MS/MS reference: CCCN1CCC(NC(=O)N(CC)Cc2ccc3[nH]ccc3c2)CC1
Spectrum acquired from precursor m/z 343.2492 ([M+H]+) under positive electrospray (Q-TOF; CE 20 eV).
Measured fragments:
+++ (30-100%): [130.066, 169.134, 343.250]
++ (5-30%): [175.123, 214.192]
+ (0-5%): [126.128]
